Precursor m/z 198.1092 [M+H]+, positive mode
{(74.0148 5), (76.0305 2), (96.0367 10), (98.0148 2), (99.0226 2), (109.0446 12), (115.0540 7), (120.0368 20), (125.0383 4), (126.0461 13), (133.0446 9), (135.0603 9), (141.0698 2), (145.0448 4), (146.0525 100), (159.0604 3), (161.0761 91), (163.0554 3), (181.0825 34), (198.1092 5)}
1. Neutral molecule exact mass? 197.1016
2. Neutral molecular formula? C11H13F2N
3. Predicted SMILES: NCC(=CF)CCc1ccc(F)cc1
4. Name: Mofegiline
5. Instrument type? Orbitrap ID-X, MSn scans merged into one pseudo-MS2
6. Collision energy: NCE 15/20/40/60 merged
